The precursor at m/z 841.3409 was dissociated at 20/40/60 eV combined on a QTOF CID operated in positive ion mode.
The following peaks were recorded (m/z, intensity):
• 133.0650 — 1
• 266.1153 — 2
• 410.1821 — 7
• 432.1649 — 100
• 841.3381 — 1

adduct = [2M+Na]+
formula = C21H23N5O4
precursor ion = C42H46N10NaO8+
rdbe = 13
smiles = Cc1cc(C)cc(C(=O)N2CCCC(c3nc(-c4cn(C)c(=O)[nH]c4=O)no3)C2)c1
